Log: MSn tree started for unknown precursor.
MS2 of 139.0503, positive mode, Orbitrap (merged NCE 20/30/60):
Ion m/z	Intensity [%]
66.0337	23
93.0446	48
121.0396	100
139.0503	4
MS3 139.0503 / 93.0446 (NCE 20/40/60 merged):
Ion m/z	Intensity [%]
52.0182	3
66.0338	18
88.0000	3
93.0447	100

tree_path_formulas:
C6H7N2O2+, minus CH2O2 gives C5H5N2+
{"adduct": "[M+H]+", "formula": "C6H6N2O2", "smiles": "c1ncc(C=CC(=O)O)[nH]1", "name": "urocanic acid", "reported_from": "Homo sapiens"}
